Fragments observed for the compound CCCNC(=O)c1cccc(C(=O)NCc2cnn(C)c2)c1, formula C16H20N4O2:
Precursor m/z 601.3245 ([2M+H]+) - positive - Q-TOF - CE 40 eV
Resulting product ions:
* 83.0603: 18
* 95.0601: 23
* 219.1124: 11
* 242.0926: 80
* 301.1660: 100
